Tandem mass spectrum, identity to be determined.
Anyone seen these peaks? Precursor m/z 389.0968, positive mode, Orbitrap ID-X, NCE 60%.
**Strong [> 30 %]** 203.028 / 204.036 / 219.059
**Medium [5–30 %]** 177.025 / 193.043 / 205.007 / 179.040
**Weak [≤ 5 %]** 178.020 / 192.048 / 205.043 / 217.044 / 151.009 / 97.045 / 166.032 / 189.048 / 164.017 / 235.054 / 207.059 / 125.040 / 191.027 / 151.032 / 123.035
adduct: [M+H]+
neutral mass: 388.0893
precursor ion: C19H18FN2O4S+
fragments: 219.059 C11H11N2OS+, 204.036 C10H8N2OS+, 203.028 C10H7N2OS+, 193.043 C9H9N2OS+, 192.048 C10H10NOS+, 178.020 C8H6N2OS+, 177.025 C9H7NOS+
formula: C19H17FN2O4S
rdbe: 12
groups: ester; methoxy; aniline nitrogen; benzene ring; thiazole; aryl fluoride
smiles: COc1cccc2sc(N3CC(OC(=O)COc4ccc(F)cc4)C3)nc12
